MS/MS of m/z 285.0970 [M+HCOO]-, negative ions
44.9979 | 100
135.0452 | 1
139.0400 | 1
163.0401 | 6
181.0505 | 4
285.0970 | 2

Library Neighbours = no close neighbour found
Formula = C12H16O5
Precursor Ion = C13H17O7-
Fragments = 181.0505 C9H9O4-; 163.0401 C9H7O3-
Smiles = CC(C)(O)C1OC1C1=CC(=O)C2(C)OC2C1O
Name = Acremine I
Instrument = Orbitrap ID-X
Collision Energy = NCE 20%
